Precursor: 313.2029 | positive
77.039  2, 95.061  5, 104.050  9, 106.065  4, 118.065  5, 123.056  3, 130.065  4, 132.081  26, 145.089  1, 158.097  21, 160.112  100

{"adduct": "[M+H]+", "candidate_formulas": "C18H24N4O (+2.0 ppm), C8H22F2N10O (+3.2 ppm), C13H30FN2O3P (-7.0 ppm); 20 CHNOPSFCl formulas within 10 ppm", "formula": "C18H24N4O", "smiles": "C1C(N(C)C(=O)Cc2ccn(C)n2)CCCN1c1ccccc1", "instrument": "Bruker timsTOF Pro 2", "collision_energy": "40 eV", "ccs": "173.8"}
